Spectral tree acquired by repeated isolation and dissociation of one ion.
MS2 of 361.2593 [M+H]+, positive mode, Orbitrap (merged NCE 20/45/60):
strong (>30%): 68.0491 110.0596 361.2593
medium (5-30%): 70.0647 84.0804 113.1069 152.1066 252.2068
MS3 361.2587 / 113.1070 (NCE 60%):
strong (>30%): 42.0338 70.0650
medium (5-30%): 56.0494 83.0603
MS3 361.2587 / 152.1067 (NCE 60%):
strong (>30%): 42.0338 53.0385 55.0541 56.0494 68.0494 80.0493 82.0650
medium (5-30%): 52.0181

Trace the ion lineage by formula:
C20H33N4O2+, minus C14H20N2O2 gives C6H13N2+
C20H33N4O2+, minus C11H19N3O gives C9H14NO+
1. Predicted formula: C20H32N4O2
2. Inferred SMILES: c1(C)noc(C)c1CN1CCC(OCC#CCN2CCN(C)CC2)CC1
